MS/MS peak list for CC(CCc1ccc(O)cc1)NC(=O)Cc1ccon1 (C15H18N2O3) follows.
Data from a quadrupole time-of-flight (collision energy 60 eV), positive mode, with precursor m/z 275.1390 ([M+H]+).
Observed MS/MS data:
77.039	51
79.055	11
82.029	9
107.050	100
110.024	7
